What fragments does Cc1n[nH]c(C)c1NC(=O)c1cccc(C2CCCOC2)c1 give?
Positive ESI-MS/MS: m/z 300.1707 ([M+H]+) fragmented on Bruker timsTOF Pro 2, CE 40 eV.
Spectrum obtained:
1) (91.055,230) C7H7+
2) (95.061,68) C5H7N2+
3) (105.071,146) C8H9+
4) (110.072,195) C5H8N3+
5) (115.055,94) C9H7+
6) (117.071,231) C9H9+
7) (118.043,61) C6H4N3+
8) (119.050,204) C8H7O+
9) (128.063,234) C10H8+
10) (130.079,58) C10H10+
11) (131.086,60) C10H11+
12) (136.051,181) C6H6N3O+
13) (143.050,86) C10H7O+
14) (143.086,145) C11H11+
15) (145.102,244) C11H13+
16) (159.082,85) C11H11O+
17) (161.097,58) C11H13O+
18) (171.082,332) C12H11O+
19) (189.092,999) C12H13O2+
20) (282.161,99) C17H20N3O+
Ion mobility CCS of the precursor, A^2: 184.8
